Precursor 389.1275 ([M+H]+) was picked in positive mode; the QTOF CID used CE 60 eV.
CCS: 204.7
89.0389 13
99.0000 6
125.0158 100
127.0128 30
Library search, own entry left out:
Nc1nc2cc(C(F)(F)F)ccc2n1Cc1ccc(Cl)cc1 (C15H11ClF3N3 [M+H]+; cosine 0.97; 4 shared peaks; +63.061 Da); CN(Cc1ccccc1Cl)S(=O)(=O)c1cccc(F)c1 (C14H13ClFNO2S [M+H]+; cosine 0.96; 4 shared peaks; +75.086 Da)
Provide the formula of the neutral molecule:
C20H21ClN2O4
Annotate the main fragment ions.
125.0158 C7H6Cl+; 89.0389 C7H5+
Diagnostic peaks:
125.0158 = chlorobenzyl
Write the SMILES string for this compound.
COC(=O)C1(C)CC(C(=O)Nc2ccc(=O)n(Cc3ccc(Cl)cc3)c2)C1
